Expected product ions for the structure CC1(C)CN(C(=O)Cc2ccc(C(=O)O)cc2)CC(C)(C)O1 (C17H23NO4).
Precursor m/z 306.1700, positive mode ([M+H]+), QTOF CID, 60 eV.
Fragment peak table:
70.065 / 3 = C4H8N+, 77.038 / 16 = C6H5+, 79.054 / 7 = C6H7+, 82.064 / 2 = C5H8N+, 96.081 / 3 = C6H10N+, 107.050 / 100 = C7H7O+, 126.128 / 3 = C8H16N+, 135.045 / 37 = C8H7O2+
CCS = 176.8
